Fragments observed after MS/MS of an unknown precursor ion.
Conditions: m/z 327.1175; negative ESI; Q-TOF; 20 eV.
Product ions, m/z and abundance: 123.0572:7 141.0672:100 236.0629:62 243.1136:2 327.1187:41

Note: [M-H]- assumed; M = 327.1175 + 1.0073 = 328.1248 Da.
59 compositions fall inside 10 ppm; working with C18H20N2O2S (+0.7 ppm; RDBE 10).
Consistent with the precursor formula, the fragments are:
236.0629 C11H12N2O2S-, loss of C7H7
141.0672 C6H9N2O2-, loss of C12H10S
123.0572 C6H7N2O-, loss of C12H12OS
These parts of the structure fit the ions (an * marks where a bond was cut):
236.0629 *C(NC(=O)CNC(=O)C1CC1)c1cccs1
141.0672 *NC(=O)CNC(=O)C1CC1
The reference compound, O=C(CNC(=O)C1CC1)NC(Cc1ccccc1)c1cccs1, has the formula C18H20N2O2S.
